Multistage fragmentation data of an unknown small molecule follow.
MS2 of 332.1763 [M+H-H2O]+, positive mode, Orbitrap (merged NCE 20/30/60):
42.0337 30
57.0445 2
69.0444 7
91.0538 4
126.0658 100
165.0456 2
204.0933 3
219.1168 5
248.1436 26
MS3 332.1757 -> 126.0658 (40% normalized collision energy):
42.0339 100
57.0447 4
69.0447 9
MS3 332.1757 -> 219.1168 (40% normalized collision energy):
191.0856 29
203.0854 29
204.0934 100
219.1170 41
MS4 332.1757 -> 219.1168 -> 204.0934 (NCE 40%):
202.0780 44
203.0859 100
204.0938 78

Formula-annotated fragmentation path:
C21H22N3O+ -(C16H14)-> C5H8N3O+
C21H22N3O+ -(C4H7N3O)-> C17H15+ -(CH3)-> C16H12+
Q: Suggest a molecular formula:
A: C21H23N3O2
Q: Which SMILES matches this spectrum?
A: Cc1noc(CN2CCC(O)(c3ccc(-c4ccccc4)cc3)CC2)n1
